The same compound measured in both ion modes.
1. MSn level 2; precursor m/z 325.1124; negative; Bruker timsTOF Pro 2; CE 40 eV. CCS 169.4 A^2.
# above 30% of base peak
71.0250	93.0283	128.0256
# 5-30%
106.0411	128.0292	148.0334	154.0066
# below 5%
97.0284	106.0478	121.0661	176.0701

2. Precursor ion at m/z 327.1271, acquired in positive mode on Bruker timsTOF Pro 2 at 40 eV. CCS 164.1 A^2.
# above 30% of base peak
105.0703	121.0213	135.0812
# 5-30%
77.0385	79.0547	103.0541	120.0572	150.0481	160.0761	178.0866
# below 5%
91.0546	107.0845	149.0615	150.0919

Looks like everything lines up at 326.1197 from 325.1124 as [M-H]-, 326.1198 from 327.1271 as [M+H]+ neutral.
{"formula": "C14H16F2N4O3", "fragments": "from the [M-H]- precursor, 148.0334 C4H4F2N3O-; 121.0661 C8H9O-; 93.0283 C2H3F2N2-; 71.0250 C2H3N2O-", "smiles": "COc1cccc(CCNC(=O)NCc2nc(C(F)F)no2)c1"}
